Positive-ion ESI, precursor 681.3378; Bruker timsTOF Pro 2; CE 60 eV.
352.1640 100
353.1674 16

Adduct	[2M+Na]+
Formula	C18H23N3O3
Fragments	352.1640 C18H23N3NaO3+
